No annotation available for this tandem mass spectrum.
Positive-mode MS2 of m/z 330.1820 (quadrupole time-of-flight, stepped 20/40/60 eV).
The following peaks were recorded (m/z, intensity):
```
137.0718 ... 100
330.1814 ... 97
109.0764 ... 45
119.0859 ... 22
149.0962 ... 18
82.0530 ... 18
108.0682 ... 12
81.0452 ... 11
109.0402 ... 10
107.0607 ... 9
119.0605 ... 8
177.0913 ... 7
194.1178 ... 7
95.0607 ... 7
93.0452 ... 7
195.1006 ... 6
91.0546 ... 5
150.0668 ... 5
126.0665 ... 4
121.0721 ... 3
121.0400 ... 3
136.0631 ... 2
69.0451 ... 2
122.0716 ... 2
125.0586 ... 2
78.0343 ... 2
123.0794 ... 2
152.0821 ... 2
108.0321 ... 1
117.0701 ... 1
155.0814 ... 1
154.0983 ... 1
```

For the [M+H]+ case the neutral comes to 330.1820 - 1.0073 = 329.1747 Da.
36 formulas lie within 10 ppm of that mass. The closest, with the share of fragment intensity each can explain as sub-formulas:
C11H23N9OS +0.3 ppm, 99%
C18H23N3O3 +2.4 ppm, 99%
C12H24N7O2P +5.5 ppm, 100%
C11H20FN9O2 +7.1 ppm, 100%
Result: C18H23N3O3 (+2.4 ppm, RDBE 9). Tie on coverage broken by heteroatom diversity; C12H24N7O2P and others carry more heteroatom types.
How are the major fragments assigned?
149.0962 C10H13O+, loss of C8H11N3O2
137.0718 C7H9N2O+, loss of C11H15NO2
119.0859 C9H11+, loss of C9H13N3O3
109.0764 C6H9N2+, loss of C12H15NO3
109.0402 C5H5N2O+, loss of C13H19NO2
108.0682 C6H8N2+, loss of C12H16NO3
107.0607 C6H7N2+, loss of C12H17NO3
82.0530 C4H6N2+, loss of C14H18NO3
81.0452 C4H5N2+, loss of C14H19NO3
Likely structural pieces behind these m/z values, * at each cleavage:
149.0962 *COc1c(C)cc(C)cc1C
137.0718 *C1(c2ncc[nH]2)CCOC1
119.0859 *c1c(C)cc(C)cc1C
Solution: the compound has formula C18H23N3O3 and SMILES Cc1cc(C)c(OCC(=O)NC2(c3ncc[nH]3)CCOC2)c(C)c1.
